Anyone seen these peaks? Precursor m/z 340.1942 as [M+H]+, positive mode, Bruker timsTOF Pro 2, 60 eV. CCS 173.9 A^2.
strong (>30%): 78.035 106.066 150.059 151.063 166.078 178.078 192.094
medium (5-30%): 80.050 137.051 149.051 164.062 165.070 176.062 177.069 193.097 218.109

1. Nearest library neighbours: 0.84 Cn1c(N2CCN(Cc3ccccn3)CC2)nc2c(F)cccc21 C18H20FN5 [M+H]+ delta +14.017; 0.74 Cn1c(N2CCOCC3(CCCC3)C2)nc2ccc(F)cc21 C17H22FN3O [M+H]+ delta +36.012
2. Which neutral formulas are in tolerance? C19H22FN5 (+2.9 ppm), C15H28ClF2N3O (-5.8 ppm), C10H26ClN9O2 (-8.5 ppm); 28 CHNOPSFCl formulas within 10 ppm
3. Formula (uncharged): C19H22FN5
4. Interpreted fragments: 192.094 C10H11FN3+; 178.078 C9H9FN3+; 150.059 C8H7FN2+; 106.066 C7H8N+; 78.035 C5H4N+
5. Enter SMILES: CC(c1ccccn1)N1CCN(c2nc3c(F)cccc3n2C)CC1
6. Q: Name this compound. 4-fluoro-1-methyl-2-{4-[1-(pyridin-2-yl)ethyl]piperazin-1-yl}-1H-1,3-benzodiazole
